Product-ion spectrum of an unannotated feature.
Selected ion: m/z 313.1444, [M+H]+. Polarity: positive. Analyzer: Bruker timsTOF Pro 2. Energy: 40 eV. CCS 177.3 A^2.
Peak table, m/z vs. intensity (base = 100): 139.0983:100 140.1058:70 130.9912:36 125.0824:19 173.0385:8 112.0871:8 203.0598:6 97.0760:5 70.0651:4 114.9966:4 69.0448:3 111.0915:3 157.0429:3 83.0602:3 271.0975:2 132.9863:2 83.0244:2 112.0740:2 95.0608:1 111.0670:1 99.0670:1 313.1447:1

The [M+H]+ assignment implies a neutral mass of 313.1444 - 1.0073 = 312.1371 Da.
Accurate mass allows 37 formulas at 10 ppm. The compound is C12H20N6O2S (+0.9 ppm, 6 rings plus double bonds).
My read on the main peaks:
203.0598 C6H11N4O2S+, loss of C6H10N2
173.0385 C6H9N2O2S+, loss of C6H12N4
139.0983 C6H11N4+, loss of C6H10N2O2S
130.9912 C3H3N2O2S+, loss of C9H18N4
125.0824 C5H9N4+, loss of C7H12N2O2S
112.0871 C5H10N3+, loss of C7H11N3O2S
97.0760 C5H9N2+, loss of C7H12N4O2S
Fragment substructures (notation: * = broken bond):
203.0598 *S(=O)(=O)Nc1nc(C(C)C)nn1C
173.0385 *S(=O)(=O)c1cnn(C(C)C)c1
139.0983 *Nc1nc(C(C)C)nn1C
130.9912 *n1cc(S(*)(=O)=O)cn1
Formula C12H20N6O2S - structure CC(C)c1nc(NS(=O)(=O)c2cnn(C(C)C)c2)n(C)n1.
